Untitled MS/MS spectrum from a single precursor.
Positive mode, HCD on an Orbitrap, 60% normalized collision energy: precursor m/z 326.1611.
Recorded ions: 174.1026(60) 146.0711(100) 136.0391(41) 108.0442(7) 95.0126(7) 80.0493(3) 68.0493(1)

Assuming [M+H]+, what neutral mass results? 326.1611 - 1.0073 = 325.1538 Da.
Elemental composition C17H19N5O2 (-0.2 ppm, RDBE 11), picked from 15 formulas within 5 ppm.
Working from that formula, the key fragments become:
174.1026 C10H12N3+, loss of C7H8N2O2
146.0711 C8H8N3+, loss of C9H12N2O2
136.0391 C7H6NO2+, loss of C10H14N4
108.0442 C6H6NO+, loss of C11H14N4O
The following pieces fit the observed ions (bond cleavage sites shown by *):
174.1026 *CCc1nc2cccnc2n1CC
146.0711 *c1nc2cccnc2n1CC
136.0391 *C(=O)c1ccc(OC)nc1
108.0442 *c1ccc(OC)nc1
Candidate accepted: O=C(NCCc1nc2cccnc2n1CC)c1ccc(OC)nc1, C17H19N5O2.
